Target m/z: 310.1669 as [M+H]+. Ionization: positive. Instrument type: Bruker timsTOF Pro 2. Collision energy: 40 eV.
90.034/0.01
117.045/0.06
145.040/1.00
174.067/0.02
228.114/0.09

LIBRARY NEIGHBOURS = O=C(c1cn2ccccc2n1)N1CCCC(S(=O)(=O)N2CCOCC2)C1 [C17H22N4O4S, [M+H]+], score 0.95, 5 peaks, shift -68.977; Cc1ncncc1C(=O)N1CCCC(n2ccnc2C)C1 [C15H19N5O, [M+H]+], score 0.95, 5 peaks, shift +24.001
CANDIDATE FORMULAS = C17H19N5O (+2.1 ppm), C15H24N3O2P (-3.2 ppm), C9H23N7O3S (+4.3 ppm); 22 CHNOPSFCl formulas within 10 ppm
FORMULA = C17H19N5O
SMILES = Cc1nccn1C1CCCN(C(=O)c2cn3ccccc3n2)C1
